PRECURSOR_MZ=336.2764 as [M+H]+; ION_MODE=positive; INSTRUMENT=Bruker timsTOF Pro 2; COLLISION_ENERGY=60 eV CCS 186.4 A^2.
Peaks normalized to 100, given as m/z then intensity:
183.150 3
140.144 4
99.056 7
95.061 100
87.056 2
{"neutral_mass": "335.2685", "candidate_formulas": "C18H33N5O (+1.8 ppm), C17H38ClN3O (-3.6 ppm), C18H38FNOS (+9.9 ppm); 7 CHNOPSFCl formulas within 10 ppm", "formula": "C18H33N5O", "precursor_ion": "C18H34N5O+", "fragments": "140.144 C9H18N+, 99.056 C4H7N2O+, 95.061 C5H7N2+", "name": "1-[2-(3,5-dimethylpiperidin-1-yl)ethyl]-3-[(1-methyl-1H-pyrazol-4-yl)methyl]-3-propylurea", "smiles": "CCCN(Cc1cnn(C)c1)C(=O)NCCN1CC(C)CC(C)C1"}
